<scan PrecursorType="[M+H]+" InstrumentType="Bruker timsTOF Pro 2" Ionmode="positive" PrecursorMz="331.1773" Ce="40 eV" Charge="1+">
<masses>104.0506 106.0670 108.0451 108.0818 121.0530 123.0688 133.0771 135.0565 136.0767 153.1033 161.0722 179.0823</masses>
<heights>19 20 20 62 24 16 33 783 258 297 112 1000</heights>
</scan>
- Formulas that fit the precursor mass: C17H22N4O3 (+2.5 ppm), C16H26O7 (+6.6 ppm), C17H25ClF2N2 (+7.8 ppm), C14H23F5N2O (-9.2 ppm); 39 CHNOPSFCl formulas within 10 ppm
- Molecular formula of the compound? C17H22N4O3
- Exercise: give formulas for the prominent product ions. 179.0823 C9H11N2O2+; 153.1033 C8H13N2O+; 135.0565 C7H7N2O+
- What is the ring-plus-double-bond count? 9
- SMILES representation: COc1ccc(CCNC(=O)c2n[nH]c3c2CC(C)OC3C)cn1
